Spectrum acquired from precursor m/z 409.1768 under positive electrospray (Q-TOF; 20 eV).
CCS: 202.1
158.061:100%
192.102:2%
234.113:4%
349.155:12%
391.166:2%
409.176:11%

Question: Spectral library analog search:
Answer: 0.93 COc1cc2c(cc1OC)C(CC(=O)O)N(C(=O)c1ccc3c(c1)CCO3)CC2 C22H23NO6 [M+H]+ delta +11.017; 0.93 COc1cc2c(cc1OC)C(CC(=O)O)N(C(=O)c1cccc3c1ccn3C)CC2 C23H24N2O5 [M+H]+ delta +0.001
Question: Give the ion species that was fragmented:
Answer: [M+H]+
Question: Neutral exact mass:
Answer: 408.1685
Question: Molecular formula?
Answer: C23H24N2O5
Question: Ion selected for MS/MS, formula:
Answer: C23H25N2O5+
Question: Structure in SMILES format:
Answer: c1ccc2c(C(=O)N3CCc4cc(OC)c(OC)cc4C3CC(=O)O)cn(C)c2c1
